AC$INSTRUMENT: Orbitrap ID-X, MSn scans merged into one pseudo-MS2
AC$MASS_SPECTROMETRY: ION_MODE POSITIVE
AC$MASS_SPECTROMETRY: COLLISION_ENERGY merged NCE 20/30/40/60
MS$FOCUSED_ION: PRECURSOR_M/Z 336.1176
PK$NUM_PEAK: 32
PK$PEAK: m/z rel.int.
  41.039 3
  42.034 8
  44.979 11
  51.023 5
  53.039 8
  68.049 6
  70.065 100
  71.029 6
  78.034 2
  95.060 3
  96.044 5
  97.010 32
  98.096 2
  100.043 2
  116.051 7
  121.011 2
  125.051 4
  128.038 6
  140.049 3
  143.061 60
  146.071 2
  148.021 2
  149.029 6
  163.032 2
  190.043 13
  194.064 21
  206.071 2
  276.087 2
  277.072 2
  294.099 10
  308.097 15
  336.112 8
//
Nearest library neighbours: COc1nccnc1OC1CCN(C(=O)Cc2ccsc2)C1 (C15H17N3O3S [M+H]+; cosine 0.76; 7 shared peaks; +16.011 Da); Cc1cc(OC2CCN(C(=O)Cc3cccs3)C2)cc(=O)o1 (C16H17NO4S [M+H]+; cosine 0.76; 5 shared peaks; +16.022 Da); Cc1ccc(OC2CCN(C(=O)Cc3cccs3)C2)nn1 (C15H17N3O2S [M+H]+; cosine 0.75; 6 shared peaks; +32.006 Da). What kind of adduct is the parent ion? [M+H]+. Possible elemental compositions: C16H18FN3O2S (-0.2 ppm), C10H17F4N3O5 (-0.3 ppm), C14H20F2NO4P (+1.6 ppm), C19H17N3OS (+3.3 ppm); 32 CHNOPSFCl formulas within 5 ppm. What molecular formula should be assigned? C16H18FN3O2S. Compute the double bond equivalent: 9. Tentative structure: CCc1ncnc(OC2CCN(C(=O)Cc3ccsc3)C2)c1F.
